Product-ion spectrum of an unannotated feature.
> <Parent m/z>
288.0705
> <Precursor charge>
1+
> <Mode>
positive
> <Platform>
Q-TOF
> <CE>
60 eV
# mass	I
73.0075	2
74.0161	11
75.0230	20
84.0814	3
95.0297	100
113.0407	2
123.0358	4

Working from [M+H]+: M = 288.0705 - 1.0073 = 287.0632 Da.
Mass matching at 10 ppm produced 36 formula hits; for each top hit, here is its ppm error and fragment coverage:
C11H12F2N3O2P -1.0 ppm, 100%
C12H14FNO4S +1.6 ppm, 100%
C12H12ClF2N3O -1.6 ppm, 100%
C13H10FN5S -3.0 ppm, 100%
C12H14FNO4S and C13H10FN5S tie on the fragments. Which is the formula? C12H14FNO4S (+1.6 ppm, RDBE 6).
Peak-by-peak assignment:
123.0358 C3H9NO2S+, loss of C9H6FO2
95.0297 C6H4F+, loss of C6H11NO4S
84.0814 C5H10N+, loss of C7H5FO4S; tetrahydropyridinium (piperidine type)
75.0230 C6H3+, loss of C6H12FNO4S
Product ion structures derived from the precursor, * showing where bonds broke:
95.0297 *c1ccc(F)cc1
84.0814 *C1CCCN(*)C1
75.0230 *c1ccc(*)cc1
All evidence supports C12H14FNO4S with the connectivity O=C(O)C1CCCN(S(=O)(=O)c2ccc(F)cc2)C1.
